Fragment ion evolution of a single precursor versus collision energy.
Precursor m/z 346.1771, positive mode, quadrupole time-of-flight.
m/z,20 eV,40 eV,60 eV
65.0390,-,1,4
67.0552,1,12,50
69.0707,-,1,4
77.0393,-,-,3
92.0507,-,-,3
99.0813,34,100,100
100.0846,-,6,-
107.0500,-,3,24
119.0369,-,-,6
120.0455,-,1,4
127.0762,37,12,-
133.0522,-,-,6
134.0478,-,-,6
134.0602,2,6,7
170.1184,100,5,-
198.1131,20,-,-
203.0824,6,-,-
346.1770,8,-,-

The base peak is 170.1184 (C9H16NO2+) when the collision energy is low and 99.0813 (C6H11O+) when it is high.
- How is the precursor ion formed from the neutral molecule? [M+H]+
- Main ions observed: 170.1184 C9H16NO2+, 127.0762 C7H11O2+, 107.0500 C7H7O+, 99.0813 C6H11O+, 67.0552 C5H7+
- Molecular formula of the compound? C18H23N3O4
- Proposed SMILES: n1oc(C(C)NC(=O)C2(COC)CCC2)nc1-c1ccccc1OC
- What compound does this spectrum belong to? 1-(methoxymethyl)-N-{1-[3-(2-methoxyphenyl)-1,2,4-oxadiazol-5-yl]ethyl}cyclobutane-1-carboxamide
